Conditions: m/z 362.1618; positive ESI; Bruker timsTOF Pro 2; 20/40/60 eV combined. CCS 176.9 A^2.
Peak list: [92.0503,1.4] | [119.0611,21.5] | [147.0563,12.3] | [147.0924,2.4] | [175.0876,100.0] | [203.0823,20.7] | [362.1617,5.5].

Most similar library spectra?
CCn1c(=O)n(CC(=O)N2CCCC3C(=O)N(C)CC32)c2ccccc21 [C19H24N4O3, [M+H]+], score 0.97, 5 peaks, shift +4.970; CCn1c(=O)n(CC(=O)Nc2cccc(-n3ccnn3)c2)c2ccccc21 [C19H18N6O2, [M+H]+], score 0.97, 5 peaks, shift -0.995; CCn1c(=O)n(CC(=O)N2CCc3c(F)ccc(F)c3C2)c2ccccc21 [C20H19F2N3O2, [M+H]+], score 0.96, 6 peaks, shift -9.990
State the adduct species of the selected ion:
[M+H]+
State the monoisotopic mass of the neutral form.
361.1539
Best-fit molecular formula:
C20H19N5O2
Structure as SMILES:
CCn1c(=O)n(CC(=O)Nc2cccc(-n3cccn3)c2)c2ccccc21
